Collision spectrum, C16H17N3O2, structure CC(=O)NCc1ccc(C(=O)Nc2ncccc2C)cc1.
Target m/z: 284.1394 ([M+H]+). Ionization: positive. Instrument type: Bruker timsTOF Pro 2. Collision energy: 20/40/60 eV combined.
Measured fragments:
m/z = 176.071 i = 1.00
m/z = 284.140 i = 0.98
m/z = 266.129 i = 0.46
m/z = 89.039 i = 0.40
m/z = 106.065 i = 0.37
m/z = 134.061 i = 0.31
m/z = 92.050 i = 0.22
m/z = 77.039 i = 0.14
m/z = 79.054 i = 0.13
m/z = 116.050 i = 0.12
m/z = 105.034 i = 0.09
m/z = 148.076 i = 0.09
Ion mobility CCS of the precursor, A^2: 171.1
